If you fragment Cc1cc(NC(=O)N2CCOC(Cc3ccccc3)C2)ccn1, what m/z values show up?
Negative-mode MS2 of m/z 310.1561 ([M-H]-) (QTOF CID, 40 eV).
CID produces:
abundant [> 30 %]: m/z 84.045 [C4H6NO-], 91.055 [C7H7-], 107.060 [C6H7N2-]
Collision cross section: 204.6
